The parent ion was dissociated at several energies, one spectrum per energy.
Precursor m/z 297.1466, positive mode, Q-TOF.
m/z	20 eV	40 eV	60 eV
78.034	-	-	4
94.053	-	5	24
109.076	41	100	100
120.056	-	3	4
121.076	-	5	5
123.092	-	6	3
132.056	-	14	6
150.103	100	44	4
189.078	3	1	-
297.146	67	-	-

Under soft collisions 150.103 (C8H12N3+) leads; under hard collisions 109.076 (C6H9N2+) leads.
adduct	[M+H]+
fragments	150.103 C8H12N3+, 132.056 C7H6N3+, 109.076 C6H9N2+, 94.053 C5H6N2+
formula	C15H16N6O
smiles	Cn1cnc2c1CCN(Cc1nc(-c3cccnc3)no1)C2
